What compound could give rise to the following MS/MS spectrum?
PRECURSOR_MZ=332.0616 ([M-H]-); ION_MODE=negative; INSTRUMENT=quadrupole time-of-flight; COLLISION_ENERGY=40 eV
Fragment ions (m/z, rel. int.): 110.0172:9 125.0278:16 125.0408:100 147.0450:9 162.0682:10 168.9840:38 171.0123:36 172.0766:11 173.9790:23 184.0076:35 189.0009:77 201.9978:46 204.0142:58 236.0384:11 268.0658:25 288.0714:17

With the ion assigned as [M-H]-, the free molecule has mass 332.0616 + 1.0073 = 333.0689.
Entry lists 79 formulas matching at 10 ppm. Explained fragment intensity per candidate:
C13H16FNO6S +1.9 ppm, 100%
C14H12FN5O2S -2.1 ppm, 100%
C9H15N7O3S2 +3.3 ppm, 100%
C15H16N3O2PS -3.6 ppm, 100%
Although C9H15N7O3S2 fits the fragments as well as C13H16FNO6S does, the formula is C13H16FNO6S (+1.9 ppm, RDBE 6).
Identify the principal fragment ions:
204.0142 C7H7FNO3S-, loss of C6H8O3
201.9978 C7H5FNO3S-, loss of C6H10O3
171.0123 C7H7O3S-, loss of C6H8FNO3
168.9840 C6H3NO3S-, loss of C7H12FO3
125.0408 C7H6FO-, loss of C6H9NO5S
Fragment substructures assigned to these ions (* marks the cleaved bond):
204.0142 *N(*)S(=O)(=O)c1ccc(OC)cc1F
201.9978 *N(*)S(=O)(=O)c1ccc(OC)cc1F
171.0123 *c1cc(OC)ccc1S(*)(=O)=O
125.0408 *c1ccc(OC)cc1F
Structure: COc1ccc(S(=O)(=O)N2CCC(OC)(C(=O)O)C2)c(F)c1 (C13H16FNO6S).
